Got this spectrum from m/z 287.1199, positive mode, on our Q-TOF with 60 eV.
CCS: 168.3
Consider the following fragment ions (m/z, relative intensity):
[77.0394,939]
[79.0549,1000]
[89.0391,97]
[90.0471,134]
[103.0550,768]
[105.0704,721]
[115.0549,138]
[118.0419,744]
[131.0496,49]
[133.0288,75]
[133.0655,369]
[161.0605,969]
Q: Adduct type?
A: [M+H]+
Q: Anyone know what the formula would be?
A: C16H15FN2O2
Q: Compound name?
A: N-[(3-fluoropyridin-2-yl)methyl]-3-methyl-2,3-dihydro-1-benzofuran-5-carboxamide
Q: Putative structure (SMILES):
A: c1ccc(F)c(CNC(=O)c2ccc3c(c2)C(C)CO3)n1
